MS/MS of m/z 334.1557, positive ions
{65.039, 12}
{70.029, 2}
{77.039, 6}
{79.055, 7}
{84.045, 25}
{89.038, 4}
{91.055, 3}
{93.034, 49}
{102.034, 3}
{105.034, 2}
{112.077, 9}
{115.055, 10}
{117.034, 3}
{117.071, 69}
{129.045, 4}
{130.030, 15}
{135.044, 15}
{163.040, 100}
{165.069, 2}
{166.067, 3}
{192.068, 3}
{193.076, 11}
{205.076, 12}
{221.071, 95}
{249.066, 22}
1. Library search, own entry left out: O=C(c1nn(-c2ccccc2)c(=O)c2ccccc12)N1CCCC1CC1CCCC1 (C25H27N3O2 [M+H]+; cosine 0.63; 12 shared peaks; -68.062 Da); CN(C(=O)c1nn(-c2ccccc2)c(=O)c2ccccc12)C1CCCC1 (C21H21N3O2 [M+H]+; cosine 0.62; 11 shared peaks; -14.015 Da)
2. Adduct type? [M+H]+
3. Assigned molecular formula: C20H19N3O2
4. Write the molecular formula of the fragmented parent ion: C20H20N3O2+
5. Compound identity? N-cyclopropyl-N-ethyl-4-oxo-3-phenyl-3,4-dihydrophthalazine-1-carboxamide
6. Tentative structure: CCN(C(=O)c1nn(-c2ccccc2)c(=O)c2ccccc12)C1CC1
7. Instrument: Bruker timsTOF Pro 2
8. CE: 40 eV
9. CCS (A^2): 178.8
